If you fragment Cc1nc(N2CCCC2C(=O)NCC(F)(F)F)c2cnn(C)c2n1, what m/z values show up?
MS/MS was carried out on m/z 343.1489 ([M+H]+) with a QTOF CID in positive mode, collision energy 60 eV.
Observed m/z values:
m/e: 93.045; 106.040; 120.056; 121.058; 133.051; 147.067; 162.090; 175.098; 176.094; 186.079; 188.093; 189.102; 199.098; 200.096; 201.101; 216.125
rel. int.: 32; 46; 98; 186; 60; 1000; 198; 35; 58; 31; 464; 210; 51; 32; 65; 364
CCS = 173.6
